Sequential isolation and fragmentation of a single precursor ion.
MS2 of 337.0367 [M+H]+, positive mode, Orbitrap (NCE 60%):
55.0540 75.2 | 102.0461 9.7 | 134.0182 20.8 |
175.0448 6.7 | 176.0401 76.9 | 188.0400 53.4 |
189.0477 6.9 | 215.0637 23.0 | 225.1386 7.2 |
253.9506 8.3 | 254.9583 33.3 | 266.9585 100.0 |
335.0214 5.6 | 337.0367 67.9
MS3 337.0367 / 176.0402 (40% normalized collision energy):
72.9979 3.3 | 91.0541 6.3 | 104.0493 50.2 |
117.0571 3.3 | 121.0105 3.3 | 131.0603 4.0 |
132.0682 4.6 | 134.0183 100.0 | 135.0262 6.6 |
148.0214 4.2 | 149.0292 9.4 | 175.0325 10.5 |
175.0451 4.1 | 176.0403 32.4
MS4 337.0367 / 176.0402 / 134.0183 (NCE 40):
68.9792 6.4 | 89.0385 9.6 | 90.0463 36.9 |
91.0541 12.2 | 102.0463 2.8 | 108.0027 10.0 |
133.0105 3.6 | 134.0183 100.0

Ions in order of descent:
C15H18BrN2S+, minus C6H10Br gives C9H8N2S+, minus CH2N2 gives C8H6S+
- Identify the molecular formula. C15H17BrN2S
- Structural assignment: c1cc(-c2csc(N3CCCCCC3)n2)ccc1Br
